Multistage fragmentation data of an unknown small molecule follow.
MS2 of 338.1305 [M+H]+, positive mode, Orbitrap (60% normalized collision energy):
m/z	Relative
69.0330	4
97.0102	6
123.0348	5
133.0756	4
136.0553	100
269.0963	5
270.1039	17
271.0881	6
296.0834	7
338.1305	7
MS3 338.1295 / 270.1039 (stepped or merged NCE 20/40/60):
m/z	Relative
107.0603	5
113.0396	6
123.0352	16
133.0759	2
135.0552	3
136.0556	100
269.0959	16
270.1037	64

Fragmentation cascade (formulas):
C19H17FN3O2+, minus C4H4O gives C15H13FN3O+
{"formula": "C19H16FN3O2", "smiles": "Cc1nc2ccc(NC(=O)C3CC3)cc2c(=O)n1-c1ccc(F)cc1"}
